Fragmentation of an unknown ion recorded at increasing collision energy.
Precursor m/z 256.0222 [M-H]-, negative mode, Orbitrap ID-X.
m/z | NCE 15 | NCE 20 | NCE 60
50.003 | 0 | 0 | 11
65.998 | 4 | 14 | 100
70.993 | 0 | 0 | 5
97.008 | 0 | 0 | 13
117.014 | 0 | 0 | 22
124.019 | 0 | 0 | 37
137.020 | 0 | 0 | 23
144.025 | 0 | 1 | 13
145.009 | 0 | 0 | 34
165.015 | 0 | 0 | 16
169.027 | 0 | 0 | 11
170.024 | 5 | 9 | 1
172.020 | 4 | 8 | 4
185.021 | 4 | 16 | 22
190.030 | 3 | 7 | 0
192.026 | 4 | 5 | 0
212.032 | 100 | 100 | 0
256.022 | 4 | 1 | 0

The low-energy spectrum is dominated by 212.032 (C10H5F3NO-), the high-energy spectrum by 65.998 (C3NO-).
- Assign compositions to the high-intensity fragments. 212.032 C10H5F3NO-; 124.019 C9H2N-; 65.998 C3NO-; 50.003 C3N-
- Write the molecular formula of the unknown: C11H6F3NO3
- What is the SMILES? c1ccc(C(F)(F)F)c(-c2oncc2C(=O)O)c1
